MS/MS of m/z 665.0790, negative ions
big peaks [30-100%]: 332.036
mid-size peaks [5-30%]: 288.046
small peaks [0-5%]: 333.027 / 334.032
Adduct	[2M-H]-
Neutral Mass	333.0438
Formula	C13H16ClNO5S
Fragments	332.036 C13H15ClNO5S-; 288.046 C12H15ClNO3S-
Smiles	Cc1cc(Cl)ccc1S(=O)(=O)N1CCOCC1CC(=O)O
Instrument	Bruker timsTOF Pro 2
Collision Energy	20 eV
Ccs	230.8
